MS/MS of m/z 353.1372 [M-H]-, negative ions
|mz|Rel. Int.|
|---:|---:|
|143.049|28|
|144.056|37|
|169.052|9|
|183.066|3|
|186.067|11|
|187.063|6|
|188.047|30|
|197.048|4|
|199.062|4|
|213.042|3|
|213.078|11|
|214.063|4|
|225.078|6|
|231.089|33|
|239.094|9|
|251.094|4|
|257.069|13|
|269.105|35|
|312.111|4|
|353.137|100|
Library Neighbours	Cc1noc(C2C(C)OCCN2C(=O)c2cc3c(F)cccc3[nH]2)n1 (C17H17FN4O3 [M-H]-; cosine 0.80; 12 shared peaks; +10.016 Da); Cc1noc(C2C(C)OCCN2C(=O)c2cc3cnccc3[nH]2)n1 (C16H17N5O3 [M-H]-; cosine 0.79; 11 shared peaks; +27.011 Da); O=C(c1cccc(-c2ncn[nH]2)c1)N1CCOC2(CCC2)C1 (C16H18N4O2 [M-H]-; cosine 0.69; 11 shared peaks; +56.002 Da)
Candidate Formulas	C17H18N6O3 (+1.2 ppm), C14H24F6OS (-2.1 ppm), C11H19N10O2P (+4.2 ppm), C14H24F2N2O4S (+5.6 ppm); 73 CHNOPSFCl formulas within 10 ppm
Formula	C17H18N6O3
Fragments	269.105 C14H13N4O2-; 239.094 C13H11N4O-; 231.089 C11H11N4O2-; 225.078 C12H9N4O-; 213.078 C11H9N4O-; 186.067 C10H8N3O-; 169.052 C9H5N4-; 144.056 C8H6N3-
Smiles	Cc1noc(C2C(C)OCCN2C(=O)c2cccc(-c3ncn[nH]3)c2)n1
Instrument	Bruker timsTOF Pro 2
Collision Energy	20/40/60 eV combined
Ccs	188.1
